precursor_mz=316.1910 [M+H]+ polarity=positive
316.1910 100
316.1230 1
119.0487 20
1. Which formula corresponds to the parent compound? C19H25NO3
2. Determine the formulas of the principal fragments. 119.0487 C8H7O+
3. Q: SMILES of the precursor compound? COc1cc2c(cc1OC)C1=CC(=O)C(CC(C)C)CN1CC2
4. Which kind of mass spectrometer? Orbitrap ID-X
5. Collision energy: NCE 20
